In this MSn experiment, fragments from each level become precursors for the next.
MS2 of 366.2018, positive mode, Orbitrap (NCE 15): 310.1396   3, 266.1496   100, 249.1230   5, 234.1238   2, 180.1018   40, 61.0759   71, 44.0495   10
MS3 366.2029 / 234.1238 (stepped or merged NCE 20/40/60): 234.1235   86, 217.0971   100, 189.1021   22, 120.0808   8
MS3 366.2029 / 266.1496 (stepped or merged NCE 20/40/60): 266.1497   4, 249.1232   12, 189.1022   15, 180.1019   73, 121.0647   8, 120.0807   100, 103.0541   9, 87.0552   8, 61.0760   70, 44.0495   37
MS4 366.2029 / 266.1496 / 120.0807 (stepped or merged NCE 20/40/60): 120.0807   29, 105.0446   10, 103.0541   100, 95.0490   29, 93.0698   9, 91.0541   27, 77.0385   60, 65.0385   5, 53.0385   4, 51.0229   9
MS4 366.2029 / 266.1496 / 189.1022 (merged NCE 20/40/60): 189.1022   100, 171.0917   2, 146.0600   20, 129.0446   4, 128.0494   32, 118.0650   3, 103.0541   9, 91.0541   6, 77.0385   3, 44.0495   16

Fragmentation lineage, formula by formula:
C18H28N3O5+, minus C6H12O3 gives C12H16N3O2+
C18H28N3O5+, minus C5H8O2 gives C13H20N3O3+, minus C5H10N2O3 gives C8H10N+
C18H28N3O5+, minus C5H8O2 gives C13H20N3O3+, minus C2H7NO2 gives C11H13N2O+
Adduct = [M+H]+
Formula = C18H27N3O5
Smiles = COC(=O)C(Cc1ccccc1)NC(=O)NCCNC(=O)OC(C)(C)C
